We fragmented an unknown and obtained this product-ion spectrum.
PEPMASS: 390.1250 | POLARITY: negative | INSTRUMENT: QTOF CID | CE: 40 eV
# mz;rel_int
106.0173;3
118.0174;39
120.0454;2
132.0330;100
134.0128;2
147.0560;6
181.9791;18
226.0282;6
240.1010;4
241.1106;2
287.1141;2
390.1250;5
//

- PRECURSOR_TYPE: [M-H]-
- From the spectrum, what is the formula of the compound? C17H21N5O4S
- Structure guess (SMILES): CCc1noc2ncc(S(=O)(=O)NC3CCCOC3c3cnn(C)c3)cc12
- Can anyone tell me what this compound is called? 3-ethyl-N-[(2R,3S)-2-(1-methyl-1H-pyrazol-4-yl)oxan-3-yl]-[1,2]oxazolo[5,4-b]pyridine-5-sulfonamide
